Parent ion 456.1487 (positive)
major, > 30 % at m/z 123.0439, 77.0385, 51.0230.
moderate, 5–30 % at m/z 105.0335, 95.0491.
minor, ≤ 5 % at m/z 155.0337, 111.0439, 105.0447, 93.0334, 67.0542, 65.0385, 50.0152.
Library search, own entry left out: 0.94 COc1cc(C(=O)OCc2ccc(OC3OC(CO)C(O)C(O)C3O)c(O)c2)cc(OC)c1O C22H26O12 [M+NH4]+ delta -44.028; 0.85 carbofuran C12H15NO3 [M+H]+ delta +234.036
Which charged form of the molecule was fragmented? [M+NH4]+
Formula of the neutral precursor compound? C20H22O11
Groups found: ester; phenol; alcohol; glycoside; benzene ring
Molecular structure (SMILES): c1cc(COC(=O)c2ccc(O)c(O)c2)cc(O)c1OC1OC(CO)C(O)C(O)C1O
Assigned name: Oreganol
Which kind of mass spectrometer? Orbitrap ID-X, MSn scans merged into one pseudo-MS2
CE: merged NCE 15/20/40/60
